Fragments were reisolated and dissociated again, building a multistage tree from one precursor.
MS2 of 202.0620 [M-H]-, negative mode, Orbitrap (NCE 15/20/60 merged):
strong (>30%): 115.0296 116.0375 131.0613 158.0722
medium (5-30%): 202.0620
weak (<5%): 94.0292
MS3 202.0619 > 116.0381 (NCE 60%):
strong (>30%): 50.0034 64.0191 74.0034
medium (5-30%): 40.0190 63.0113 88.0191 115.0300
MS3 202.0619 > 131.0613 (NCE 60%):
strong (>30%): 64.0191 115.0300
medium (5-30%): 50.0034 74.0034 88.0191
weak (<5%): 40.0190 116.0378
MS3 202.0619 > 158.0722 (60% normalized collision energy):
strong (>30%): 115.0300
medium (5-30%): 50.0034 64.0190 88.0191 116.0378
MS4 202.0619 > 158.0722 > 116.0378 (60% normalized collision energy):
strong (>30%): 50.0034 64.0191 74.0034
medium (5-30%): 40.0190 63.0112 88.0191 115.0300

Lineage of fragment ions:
C10H8N3O2- -(CO2)-> C9H8N3- -(C2H4N)-> C7H4N2-
Question: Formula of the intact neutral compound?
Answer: C10H9N3O2
Question: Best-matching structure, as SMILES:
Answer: c1(-c2ncccc2C(=O)O)cnn(C)c1
